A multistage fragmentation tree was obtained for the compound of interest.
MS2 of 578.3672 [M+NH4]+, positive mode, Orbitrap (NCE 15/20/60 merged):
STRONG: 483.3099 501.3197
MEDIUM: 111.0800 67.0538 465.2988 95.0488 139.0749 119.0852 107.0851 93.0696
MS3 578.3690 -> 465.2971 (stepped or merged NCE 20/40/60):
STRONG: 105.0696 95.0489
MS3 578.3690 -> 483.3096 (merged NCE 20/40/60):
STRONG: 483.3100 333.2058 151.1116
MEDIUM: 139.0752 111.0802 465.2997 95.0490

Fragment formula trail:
C32H52NO8+ -(C2H11NO4)-> C30H41O4+
C32H52NO8+ -(C2H9NO3)-> C30H43O5+
Q: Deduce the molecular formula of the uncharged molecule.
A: C32H48O8
Q: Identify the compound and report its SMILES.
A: CC(=O)OC(C)(C)C=CC(=O)C(C)(O)C1C(O)CC2(C)C3CC=C4C(CC(O)C(O)C4(C)C)C3(C)C(=O)CC12C
Q: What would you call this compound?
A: CUCURBITACIN Q1
Q: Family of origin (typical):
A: Elaeocarpaceae
